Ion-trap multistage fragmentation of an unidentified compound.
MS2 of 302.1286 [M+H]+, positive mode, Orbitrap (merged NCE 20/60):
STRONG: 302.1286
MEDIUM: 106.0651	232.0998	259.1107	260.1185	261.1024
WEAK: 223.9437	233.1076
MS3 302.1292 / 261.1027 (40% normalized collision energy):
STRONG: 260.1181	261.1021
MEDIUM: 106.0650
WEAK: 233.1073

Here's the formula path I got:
C19H16N3O+, minus C2H3N gives C17H13N2O+
Question: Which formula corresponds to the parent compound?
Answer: C19H15N3O
Question: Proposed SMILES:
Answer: c12nc(-c3ccc(NC(C)=O)cc3)cn1ccc1ccccc12
Question: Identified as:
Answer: N-(4-imidazo[2,1-a]isoquinolin-2-ylphenyl)acetamide
